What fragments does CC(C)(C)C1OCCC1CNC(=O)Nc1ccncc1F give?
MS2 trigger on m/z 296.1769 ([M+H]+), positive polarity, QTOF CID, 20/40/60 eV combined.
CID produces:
tall (> 30 %): 113.0513 [C5H6FN2+]
medium (5–30 %): 139.0305 [C6H4FN2O+], 296.1774 [C15H23FN3O2+]
short (≤ 5 %): 96.0246 [C5H3FN+], 158.1542 [C9H20NO+]
